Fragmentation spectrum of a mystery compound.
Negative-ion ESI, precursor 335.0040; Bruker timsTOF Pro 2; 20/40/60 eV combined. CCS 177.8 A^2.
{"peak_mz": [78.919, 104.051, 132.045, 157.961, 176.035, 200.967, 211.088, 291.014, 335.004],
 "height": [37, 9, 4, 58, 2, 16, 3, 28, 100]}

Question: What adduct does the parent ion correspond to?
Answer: [M-H]-
Question: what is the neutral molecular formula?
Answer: C14H13BrN2O3
Question: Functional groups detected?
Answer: carboxylic acid, amide, benzene ring, aryl bromide
Question: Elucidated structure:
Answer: Cn1cc(Br)cc1C(=O)NCc1cccc(C(=O)O)c1
